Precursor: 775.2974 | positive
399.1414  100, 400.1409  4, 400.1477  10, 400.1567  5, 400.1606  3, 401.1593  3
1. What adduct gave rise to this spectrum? [2M+Na]+
2. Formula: C21H20N4O3
3. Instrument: Bruker timsTOF Pro 2
4. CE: 20 eV
5. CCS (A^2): 262.8
